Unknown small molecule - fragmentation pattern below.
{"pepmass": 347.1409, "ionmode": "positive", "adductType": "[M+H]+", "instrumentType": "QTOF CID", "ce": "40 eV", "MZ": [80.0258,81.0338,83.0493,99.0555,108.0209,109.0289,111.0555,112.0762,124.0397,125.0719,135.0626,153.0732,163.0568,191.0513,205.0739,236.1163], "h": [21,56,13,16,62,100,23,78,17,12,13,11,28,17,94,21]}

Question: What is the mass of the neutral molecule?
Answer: 346.1329
Question: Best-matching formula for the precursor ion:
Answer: C18H20FN2O4+
Question: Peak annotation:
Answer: 163.0568 C10H8FO+, 124.0397 C6H6NO2+, 112.0762 C6H10NO+, 111.0555 C5H7N2O+, 109.0289 C6H5O2+, 108.0209 C6H4O2+, 81.0338 C5H5O+, 80.0258 C5H4O+
Question: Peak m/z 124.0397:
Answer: C6H6NO2+
Question: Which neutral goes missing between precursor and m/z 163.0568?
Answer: C8H12N2O3
Question: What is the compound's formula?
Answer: C18H19FN2O4
Question: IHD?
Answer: 10
Question: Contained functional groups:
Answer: amide; lactam; benzene ring; furan; aryl fluoride
Question: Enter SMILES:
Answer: c1(C(=O)NC2CCC(=O)N(C)C2)ccc(COc2ccc(F)cc2)o1
